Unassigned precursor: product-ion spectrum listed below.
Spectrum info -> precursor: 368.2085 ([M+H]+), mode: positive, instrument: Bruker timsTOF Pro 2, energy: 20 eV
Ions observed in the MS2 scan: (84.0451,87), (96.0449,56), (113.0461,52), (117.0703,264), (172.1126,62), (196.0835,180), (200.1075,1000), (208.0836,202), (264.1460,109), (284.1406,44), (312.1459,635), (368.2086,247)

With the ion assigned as [M+H]+, the free molecule has mass 368.2085 - 1.0073 = 367.2012.
The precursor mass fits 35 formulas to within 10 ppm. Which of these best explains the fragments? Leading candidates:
C20H25N5O2 +1.1 ppm, 100%
C17H29ClF3N3 +2.8 ppm, 81%
C15H26ClN9 +3.4 ppm, 93%
Peak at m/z 84.0451: consistent with C4H6NO+ from C20H25N5O2, impossible for C15H26ClN9.
C20H25N5O2 was retained as the molecular formula: +1.1 ppm, RDBE 11, best fragment agreement.
Reading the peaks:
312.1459 C16H18N5O2+, loss of butene (C4H8)
264.1460 C12H18N5O2+, loss of C8H8
208.0836 C8H10N5O2+, loss of C12H16
200.1075 C13H14NO+, loss of C7H12N4O
196.0835 C7H10N5O2+, loss of C13H16
117.0703 C9H9+, loss of C11H17N5O2
84.0451 C4H6NO+, loss of C16H20N4O
Bond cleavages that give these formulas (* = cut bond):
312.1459 *n1cc(C(=O)NC2CC(=O)N(C3CC3c3ccccc3)C2)nn1
264.1460 *C(*)N1CC(NC(=O)c2cn(C(C)(C)C)nn2)CC1=O
200.1075 *C1CC(=O)N(C2CC2c2ccccc2)C1
196.0835 *N1CC(NC(=O)c2cn(*)nn2)CC1=O
Annotation: CC(C)(C)n1cc(C(=O)NC2CC(=O)N(C3CC3c3ccccc3)C2)nn1, C20H25N5O2
Positional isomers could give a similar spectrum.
